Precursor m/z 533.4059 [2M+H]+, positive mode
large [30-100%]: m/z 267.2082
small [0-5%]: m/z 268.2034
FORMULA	C15H26N2O2
PRECURSOR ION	C30H53N4O4+
FRAGMENTS	267.2082 C15H27N2O2+
INSTRUMENT	Bruker timsTOF Pro 2
COLLISION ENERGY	20 eV
CCS	241.9
